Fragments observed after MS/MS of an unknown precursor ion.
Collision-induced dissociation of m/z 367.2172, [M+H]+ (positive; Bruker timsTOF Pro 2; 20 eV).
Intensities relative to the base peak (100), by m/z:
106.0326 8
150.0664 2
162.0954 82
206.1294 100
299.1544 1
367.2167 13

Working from [M+H]+: M = 367.2172 - 1.0073 = 366.2099 Da.
Of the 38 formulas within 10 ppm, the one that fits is C18H30N4O2S (+2.7 ppm, RDBE 6).
Top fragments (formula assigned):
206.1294 C11H16N3O+, loss of C7H15NOS
162.0954 C7H16NOS+, loss of C11H15N3O
106.0326 C3H8NOS+, loss of C15H23N3O
Substructure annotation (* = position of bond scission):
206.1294 *C(=O)Nc1cnn(CC(C)C)c1C1CC1
162.0954 *N1CCS(=O)C(C)(C)CC1
Hence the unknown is CC(C)Cn1ncc(NC(=O)N2CCS(=O)C(C)(C)CC2)c1C1CC1, corresponding to C18H30N4O2S.
